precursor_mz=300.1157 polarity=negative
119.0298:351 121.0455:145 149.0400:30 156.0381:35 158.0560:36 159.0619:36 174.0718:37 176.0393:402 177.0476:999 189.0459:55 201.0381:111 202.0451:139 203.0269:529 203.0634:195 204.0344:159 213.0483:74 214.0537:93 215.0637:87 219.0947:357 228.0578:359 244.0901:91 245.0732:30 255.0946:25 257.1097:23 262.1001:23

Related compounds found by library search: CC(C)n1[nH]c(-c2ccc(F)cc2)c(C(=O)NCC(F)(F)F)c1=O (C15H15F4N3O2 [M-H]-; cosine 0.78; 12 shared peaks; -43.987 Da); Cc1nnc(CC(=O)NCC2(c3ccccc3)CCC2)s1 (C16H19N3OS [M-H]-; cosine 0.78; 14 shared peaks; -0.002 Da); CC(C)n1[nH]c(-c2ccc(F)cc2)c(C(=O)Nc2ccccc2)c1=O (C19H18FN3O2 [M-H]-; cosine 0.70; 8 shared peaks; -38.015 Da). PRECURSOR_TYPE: [M-H]-. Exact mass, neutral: 301.1227. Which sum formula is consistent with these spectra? C16H16FN3O2. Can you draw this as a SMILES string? c1(=O)c(C(=O)NCC#C)c(-c2ccc(F)cc2)[nH]n1C(C)C. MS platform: Bruker timsTOF Pro 2. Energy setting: 40 eV. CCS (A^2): 174.3.
